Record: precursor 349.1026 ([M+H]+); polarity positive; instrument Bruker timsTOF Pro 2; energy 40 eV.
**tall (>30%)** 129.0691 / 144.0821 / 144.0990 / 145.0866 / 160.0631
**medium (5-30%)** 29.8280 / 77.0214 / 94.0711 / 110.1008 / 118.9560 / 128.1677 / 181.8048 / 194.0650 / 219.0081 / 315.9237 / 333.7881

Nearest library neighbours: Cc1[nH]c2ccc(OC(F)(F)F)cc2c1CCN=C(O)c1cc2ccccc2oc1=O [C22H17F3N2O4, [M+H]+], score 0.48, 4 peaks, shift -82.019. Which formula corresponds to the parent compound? C17H17FN2O3S. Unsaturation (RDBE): 10. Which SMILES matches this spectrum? CN(C)C(=O)c1ccc(S(=O)(=O)N2CCc3c(F)cccc32)cc1.
